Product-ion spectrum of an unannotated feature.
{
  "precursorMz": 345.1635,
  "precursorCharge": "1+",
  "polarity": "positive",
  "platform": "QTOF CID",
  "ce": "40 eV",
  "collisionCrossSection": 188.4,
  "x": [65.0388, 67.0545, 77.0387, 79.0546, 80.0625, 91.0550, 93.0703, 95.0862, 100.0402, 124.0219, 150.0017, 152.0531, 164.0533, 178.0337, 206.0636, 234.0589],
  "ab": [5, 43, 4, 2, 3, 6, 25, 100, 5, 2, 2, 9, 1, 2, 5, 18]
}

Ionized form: [M+H]+
Elemental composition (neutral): C19H24N2O2S
Identified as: N-(dicyclopropylmethyl)-4-(3,4-dihydro-2H-1,4-benzothiazin-4-yl)-4-oxobutanamide
What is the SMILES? O=C(CCC(=O)N1CCSc2ccccc21)NC(C1CC1)C1CC1
